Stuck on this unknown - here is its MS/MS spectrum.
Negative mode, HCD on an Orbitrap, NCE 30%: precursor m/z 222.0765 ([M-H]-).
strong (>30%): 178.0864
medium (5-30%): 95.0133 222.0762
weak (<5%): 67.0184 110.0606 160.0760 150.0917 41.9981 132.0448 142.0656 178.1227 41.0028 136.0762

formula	C11H13NO4
groups	carboxylic acid, amide, piperidine, furan
smiles	O=C(O)C1CCCCN1C(=O)c1ccco1
